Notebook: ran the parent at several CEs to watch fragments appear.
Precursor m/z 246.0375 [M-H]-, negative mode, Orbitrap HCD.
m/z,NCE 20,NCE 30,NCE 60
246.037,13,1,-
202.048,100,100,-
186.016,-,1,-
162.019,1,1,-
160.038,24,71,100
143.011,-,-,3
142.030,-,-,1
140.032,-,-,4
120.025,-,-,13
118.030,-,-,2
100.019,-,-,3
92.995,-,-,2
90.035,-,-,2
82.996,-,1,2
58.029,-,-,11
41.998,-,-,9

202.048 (C9H7F3NO-) dominates at low energy and 160.038 (C7H5F3N-) at high energy.
FRAGMENTS	202.048 C9H7F3NO-; 160.038 C7H5F3N-; 58.029 C2H4NO-
FORMULA	C10H8F3NO3
SMILES	CC(=O)Nc1cc(C(=O)O)cc(C(F)(F)F)c1
NAME	3-acetamido-5-(trifluoromethyl)benzoic acid
